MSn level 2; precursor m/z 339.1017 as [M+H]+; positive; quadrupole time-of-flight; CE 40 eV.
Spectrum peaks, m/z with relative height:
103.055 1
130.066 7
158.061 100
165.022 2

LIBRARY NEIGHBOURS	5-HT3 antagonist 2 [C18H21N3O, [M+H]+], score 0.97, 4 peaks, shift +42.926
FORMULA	C18H15ClN4O
SMILES	Cn1cc(C(=O)NCc2cn3cc(Cl)ccc3n2)c2ccccc21
NAME	N-({6-chloroimidazo[1,2-a]pyridin-2-yl}methyl)-1-methyl-1H-indole-3-carboxamide
